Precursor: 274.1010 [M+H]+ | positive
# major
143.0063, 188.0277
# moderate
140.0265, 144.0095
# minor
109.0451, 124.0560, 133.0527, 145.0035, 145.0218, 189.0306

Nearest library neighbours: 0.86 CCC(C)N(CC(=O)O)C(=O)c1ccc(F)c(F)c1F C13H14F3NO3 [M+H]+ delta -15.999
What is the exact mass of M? 273.0932
Candidate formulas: C13H17ClFNO2 (+2.0 ppm), C9H10F3N7 (-4.6 ppm), C12H20NO2PS (-5.5 ppm), C6H14ClF2N7O (+7.6 ppm), C10H15N3O6 (-8.6 ppm); 27 CHNOPSFCl formulas within 10 ppm
Elemental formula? C13H17ClFNO2
Give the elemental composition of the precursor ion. C13H18ClFNO2+
Assign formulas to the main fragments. 188.0277 C8H8ClFNO+; 143.0063 C7H5ClF+; 140.0265 C7H7ClN+; 109.0451 C7H6F+
Are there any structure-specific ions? 109.0451 = fluorobenzyl
Enter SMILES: CC(C)(CCO)NC(=O)Cc1c(F)cccc1Cl
Instrument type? Bruker timsTOF Pro 2
Collision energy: 40 eV
CCS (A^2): 156.4
